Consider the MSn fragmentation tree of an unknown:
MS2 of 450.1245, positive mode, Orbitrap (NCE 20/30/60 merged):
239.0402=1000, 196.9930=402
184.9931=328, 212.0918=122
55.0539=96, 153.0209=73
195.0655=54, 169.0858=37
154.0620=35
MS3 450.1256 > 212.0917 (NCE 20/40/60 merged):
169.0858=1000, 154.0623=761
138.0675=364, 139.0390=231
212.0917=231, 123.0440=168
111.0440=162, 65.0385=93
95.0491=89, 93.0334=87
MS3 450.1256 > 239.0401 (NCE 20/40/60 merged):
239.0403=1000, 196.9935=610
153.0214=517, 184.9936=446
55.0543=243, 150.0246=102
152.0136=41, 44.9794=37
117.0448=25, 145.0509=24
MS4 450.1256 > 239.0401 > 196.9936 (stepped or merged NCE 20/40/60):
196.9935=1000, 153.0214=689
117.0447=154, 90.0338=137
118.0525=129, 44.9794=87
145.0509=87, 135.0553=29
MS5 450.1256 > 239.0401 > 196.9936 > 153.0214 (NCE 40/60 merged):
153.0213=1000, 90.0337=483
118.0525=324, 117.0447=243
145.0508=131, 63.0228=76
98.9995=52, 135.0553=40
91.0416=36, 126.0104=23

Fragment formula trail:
C21H25ClN3O4S+ -(C11H11ClN2S)-> C10H14NO4+
C21H25ClN3O4S+ -(C10H13NO4)-> C11H12ClN2S+ -(C3H6)-> C8H6ClN2S+ -(CS)-> C7H6ClN2+
{"adduct": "[M+H]+", "formula": "C21H24ClN3O4S", "name": "N-{[3-chloro-2-(pyrrolidin-1-yl)phenyl]carbamothioyl}-3,4,5-trimethoxybenzamide", "smiles": "COc1cc(C(=O)NC(=S)Nc2cccc(Cl)c2N2CCCC2)cc(OC)c1OC"}
